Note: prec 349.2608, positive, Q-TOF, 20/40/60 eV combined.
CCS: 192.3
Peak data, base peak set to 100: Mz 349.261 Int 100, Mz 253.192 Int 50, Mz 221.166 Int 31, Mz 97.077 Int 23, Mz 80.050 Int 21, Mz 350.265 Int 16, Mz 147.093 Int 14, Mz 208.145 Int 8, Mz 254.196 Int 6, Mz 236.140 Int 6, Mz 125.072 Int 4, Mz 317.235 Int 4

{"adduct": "[M+H]+", "neutral_mass": "348.2525", "precursor_ion": "C19H33N4O2+", "fragments": "253.192 C14H25N2O2+, 221.166 C13H21N2O+, 97.077 C5H9N2+", "formula": "C19H32N4O2", "rdbe": "6", "groups": "amide; methoxy; tertiary amine; pyrrolidine; imidazole", "smiles": "COC1CC(c2nc(C)c(C)[nH]2)N(CC(=O)NCC2CCCCC2)C1", "name": "N-(cyclohexylmethyl)-2-[(2S,4R)-2-(4,5-dimethyl-1H-imidazol-2-yl)-4-methoxypyrrolidin-1-yl]acetamide"}
